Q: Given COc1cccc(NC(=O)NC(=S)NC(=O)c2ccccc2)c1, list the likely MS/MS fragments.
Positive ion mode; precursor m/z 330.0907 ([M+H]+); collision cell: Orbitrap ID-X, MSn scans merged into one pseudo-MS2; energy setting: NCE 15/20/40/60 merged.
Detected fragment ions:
44.0131	8	CH2NO+
50.0151	2
51.0229	70
53.0385	5
77.0384	72	C6H5+
79.0541	6	C6H7+
95.0490	35	C6H7O+
105.0333	100	C7H5O+
105.0447	14	C6H5N2+
122.0599	19	C7H8NO+
124.0755	6	C7H10NO+
181.0430	43	C8H9N2OS+
228.1022	2
